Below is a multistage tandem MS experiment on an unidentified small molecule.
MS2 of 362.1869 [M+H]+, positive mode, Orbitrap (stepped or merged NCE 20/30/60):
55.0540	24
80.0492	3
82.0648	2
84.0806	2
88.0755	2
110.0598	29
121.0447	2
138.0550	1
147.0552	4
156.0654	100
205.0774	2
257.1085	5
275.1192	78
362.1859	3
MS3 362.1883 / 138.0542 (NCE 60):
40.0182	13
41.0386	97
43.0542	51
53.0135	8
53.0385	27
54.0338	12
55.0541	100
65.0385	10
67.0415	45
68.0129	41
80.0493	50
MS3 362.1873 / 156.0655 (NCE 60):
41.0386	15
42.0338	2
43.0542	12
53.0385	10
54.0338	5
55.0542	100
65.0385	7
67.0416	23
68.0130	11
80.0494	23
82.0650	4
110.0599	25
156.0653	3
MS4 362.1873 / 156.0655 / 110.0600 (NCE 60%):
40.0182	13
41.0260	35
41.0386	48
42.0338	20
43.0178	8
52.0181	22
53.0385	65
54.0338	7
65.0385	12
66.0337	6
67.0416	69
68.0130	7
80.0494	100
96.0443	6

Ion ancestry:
C19H25FN3O3+, minus C12H17FN2O gives C7H8NO2+
What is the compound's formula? C19H24FN3O3. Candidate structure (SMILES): CCCc1nc(C(=O)NCC(c2ccc(F)cc2)N2CCOCC2)co1.
